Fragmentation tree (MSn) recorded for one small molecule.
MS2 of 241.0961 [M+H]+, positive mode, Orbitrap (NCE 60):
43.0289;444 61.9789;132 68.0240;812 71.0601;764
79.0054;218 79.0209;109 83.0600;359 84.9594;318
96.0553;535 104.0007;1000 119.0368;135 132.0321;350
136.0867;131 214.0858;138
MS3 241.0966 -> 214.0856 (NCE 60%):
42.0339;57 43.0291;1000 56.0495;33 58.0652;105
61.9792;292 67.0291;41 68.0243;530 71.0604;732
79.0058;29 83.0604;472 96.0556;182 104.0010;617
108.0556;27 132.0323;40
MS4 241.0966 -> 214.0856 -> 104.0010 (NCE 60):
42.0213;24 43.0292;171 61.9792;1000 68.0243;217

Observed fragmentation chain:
C9H14ClN6+ -(CHN)-> C8H13ClN5+
1. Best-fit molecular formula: C9H13ClN6
2. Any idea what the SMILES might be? CCNc1nc(Cl)nc(NC(C)(C)C#N)n1
3. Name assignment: Cyanazine
